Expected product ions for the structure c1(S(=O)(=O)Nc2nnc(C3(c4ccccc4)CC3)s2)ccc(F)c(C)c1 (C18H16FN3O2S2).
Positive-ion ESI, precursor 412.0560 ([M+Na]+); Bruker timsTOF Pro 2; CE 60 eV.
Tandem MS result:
+++ > 30 % at m/z 98.097, 105.070 [C8H9+], 116.063, 117.069 [C9H9+], 118.075, 119.087, 125.016, 130.078, 131.086, 189.074, 217.104, 247.111.
++ 5–30 % at m/z 147.043, 178.080, 204.085, 231.105, 245.005, 334.010 [C17H8N3OS2+].
